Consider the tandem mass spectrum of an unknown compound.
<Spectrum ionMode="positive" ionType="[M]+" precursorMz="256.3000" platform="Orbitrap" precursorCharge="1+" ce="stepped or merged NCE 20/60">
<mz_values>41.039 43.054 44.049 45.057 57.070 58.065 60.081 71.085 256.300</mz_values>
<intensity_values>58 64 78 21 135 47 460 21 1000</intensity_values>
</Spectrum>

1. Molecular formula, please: C17H38N+
2. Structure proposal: CCCCCCCCCCCCCC[N+](C)(C)C
3. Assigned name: Trimethyltetradecylammonium
